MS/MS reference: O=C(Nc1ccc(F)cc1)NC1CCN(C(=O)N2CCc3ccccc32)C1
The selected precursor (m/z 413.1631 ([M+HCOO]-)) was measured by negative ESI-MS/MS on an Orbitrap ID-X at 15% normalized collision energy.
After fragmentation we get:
LARGE (>30%) | 367.1573 [C20H20FN4O2-]
MEDIUM (5-30%) | 110.0405 [C6H5FN-]; 248.0833
SMALL (<5%) | 44.9976; 413.1630
